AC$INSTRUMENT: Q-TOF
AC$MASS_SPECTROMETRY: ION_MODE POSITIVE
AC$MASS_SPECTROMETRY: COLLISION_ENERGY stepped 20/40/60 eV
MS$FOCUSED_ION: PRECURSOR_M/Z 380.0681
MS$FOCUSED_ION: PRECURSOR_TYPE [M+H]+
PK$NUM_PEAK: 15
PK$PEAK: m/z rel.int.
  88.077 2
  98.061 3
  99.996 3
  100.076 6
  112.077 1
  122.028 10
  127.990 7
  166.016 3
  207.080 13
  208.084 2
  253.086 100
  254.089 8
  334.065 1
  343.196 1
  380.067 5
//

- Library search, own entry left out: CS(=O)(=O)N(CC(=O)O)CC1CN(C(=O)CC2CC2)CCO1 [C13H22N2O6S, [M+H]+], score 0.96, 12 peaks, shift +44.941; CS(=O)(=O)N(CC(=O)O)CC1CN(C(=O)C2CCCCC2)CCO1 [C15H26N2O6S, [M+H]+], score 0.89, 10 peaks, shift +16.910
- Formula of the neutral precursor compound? C13H18ClN3O6S
- What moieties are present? carboxylic acid; amide; sulfonamide; morpholine; aryl chloride
- SMILES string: CS(=O)(=O)N(CC(=O)O)CC1CN(C(=O)c2cc(Cl)c[nH]2)CCO1
